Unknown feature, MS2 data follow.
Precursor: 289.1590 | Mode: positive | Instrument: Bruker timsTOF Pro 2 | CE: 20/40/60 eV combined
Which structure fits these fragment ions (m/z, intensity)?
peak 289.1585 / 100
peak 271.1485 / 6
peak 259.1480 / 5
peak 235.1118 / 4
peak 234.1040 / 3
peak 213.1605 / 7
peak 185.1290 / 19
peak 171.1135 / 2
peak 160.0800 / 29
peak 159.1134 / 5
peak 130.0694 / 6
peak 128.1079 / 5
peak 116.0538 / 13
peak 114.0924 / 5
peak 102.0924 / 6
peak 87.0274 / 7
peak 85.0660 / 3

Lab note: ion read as [M+H]+, so M = 289.1590 - 1.0073 = 288.1517 Da.
Only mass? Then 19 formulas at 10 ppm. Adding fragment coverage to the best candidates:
C8H19F3N6O2 -1.5 ppm, 66%
C11H18F2N6O +2.5 ppm, 73%
C13H24N2O3S +3.3 ppm, 100%
The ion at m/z 116.0538 discriminates the candidates: C13H24N2O3S gives C5H10NS+, while C11H18F2N6O offers no subformula.
Consensus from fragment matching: C13H24N2O3S (+3.3 ppm error, RDBE 3).
Major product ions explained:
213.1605 C11H21N2O2+, loss of C2H4OS
185.1290 C9H17N2O2+, loss of C4H8OS
160.0800 C7H14NOS+, loss of C6H11NO2
116.0538 C5H10NS+, loss of C8H15NO3
87.0274 C4H7S+, loss of C9H18N2O3
Each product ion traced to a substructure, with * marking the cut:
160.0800 *CN1CCS(=O)CCC1C
Best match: CC1CCS(=O)CCN1CC(=O)NCC1CCCO1 [C13H24N2O3S]
